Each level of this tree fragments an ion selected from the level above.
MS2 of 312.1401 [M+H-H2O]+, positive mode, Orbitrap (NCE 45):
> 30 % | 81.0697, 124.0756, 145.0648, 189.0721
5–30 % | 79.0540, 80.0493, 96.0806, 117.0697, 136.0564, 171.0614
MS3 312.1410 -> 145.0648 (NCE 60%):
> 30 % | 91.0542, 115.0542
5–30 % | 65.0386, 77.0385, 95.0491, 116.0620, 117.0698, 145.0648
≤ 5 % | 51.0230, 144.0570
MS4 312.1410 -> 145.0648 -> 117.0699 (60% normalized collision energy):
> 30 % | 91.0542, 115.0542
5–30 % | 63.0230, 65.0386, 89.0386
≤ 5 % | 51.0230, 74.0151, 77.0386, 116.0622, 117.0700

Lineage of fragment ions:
C17H19BNO4+ -(C7H10BNO3)-> C10H9O+ -(CO)-> C9H9+
FORMULA: C17H20BNO5
SMILES: o1cc(CC(NC(=O)C2CC3CCC2O3)B(O)O)c2ccccc12
